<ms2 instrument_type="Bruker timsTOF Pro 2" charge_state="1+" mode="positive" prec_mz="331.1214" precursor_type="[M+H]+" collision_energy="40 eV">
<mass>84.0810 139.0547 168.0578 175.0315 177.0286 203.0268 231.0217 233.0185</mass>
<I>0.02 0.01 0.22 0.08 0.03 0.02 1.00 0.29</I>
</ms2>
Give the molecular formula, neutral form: C18H19ClN2O2. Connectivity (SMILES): c1cc(Oc2cccc(Cl)c2)ccc1C(=O)N1CCCC(N)C1. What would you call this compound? 1-[4-(3-chlorophenoxy)benzoyl]piperidin-3-amine.
